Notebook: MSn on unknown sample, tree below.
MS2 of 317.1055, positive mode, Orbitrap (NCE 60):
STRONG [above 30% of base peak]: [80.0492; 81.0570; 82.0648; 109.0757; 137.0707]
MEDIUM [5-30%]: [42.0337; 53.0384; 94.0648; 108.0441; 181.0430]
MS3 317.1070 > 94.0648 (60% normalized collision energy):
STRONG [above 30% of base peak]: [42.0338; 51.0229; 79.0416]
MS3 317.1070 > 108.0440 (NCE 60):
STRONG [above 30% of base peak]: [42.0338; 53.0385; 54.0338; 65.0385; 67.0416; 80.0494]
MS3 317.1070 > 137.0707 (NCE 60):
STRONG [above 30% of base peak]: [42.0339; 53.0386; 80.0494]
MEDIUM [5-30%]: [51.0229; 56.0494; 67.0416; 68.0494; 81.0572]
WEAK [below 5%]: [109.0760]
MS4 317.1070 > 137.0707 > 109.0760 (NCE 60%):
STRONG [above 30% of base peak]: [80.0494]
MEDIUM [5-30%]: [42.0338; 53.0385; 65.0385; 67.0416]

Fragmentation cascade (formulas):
C15H17N4O2S+ -(C9H11N3OS)-> C6H6NO+
C15H17N4O2S+ -(C8H8N2OS)-> C7H9N2O+ -(CO)-> C6H9N2+
What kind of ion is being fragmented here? [M+H]+
Write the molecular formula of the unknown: C15H16N4O2S
Structure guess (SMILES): COc1ncc(Cn2cnc3sc(C)c(C)c3c2=O)c(C)n1
